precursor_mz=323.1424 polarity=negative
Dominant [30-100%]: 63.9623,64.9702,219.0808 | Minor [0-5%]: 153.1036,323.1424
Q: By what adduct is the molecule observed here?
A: [M-H]-
Q: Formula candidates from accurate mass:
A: C18H25ClO3 (+1.4 ppm), C9H21FN8O2S (+1.4 ppm), C14H26FO5P (-1.6 ppm), C16H27ClF2S (+2.1 ppm), C16H24N2O3S (-3.4 ppm); 21 CHNOPSFCl formulas within 5 ppm
Q: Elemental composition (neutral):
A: C16H24N2O3S
Q: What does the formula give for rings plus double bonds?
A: 6
Q: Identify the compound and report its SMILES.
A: O=S(=O)(CCc1ccccc1)NC1CN(C2CCOCC2)C1
Q: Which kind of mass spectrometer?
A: Orbitrap ID-X, MSn scans merged into one pseudo-MS2
Q: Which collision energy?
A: stepped or merged NCE 15/20/40/60
